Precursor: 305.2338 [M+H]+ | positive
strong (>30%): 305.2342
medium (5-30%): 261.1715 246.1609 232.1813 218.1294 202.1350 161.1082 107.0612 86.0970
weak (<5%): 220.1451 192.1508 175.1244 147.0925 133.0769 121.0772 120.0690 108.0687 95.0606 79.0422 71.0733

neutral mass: 304.2263
candidate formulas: C17H28N4O (+0.7 ppm), C17H36S2 (+2.2 ppm), C14H29FN4O2 (-3.1 ppm), C10H25FN10 (+5.8 ppm); 8 CHNOPSFCl formulas within 10 ppm
formula: C17H28N4O
precursor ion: C17H29N4O+
fragments: 261.1715 C14H21N4O+, 246.1609 C14H20N3O+, 232.1813 C14H22N3+, 218.1294 C12H16N3O+, 202.1350 C12H16N3+, 161.1082 C10H13N2+, 107.0612 C6H7N2+, 86.0970 C5H12N+
smiles: CCC(C(=O)NCC1CCN(c2ccncc2)CC1)N(C)C
instrument: Bruker timsTOF Pro 2
collision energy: 20/40/60 eV combined
ccs: 280.2
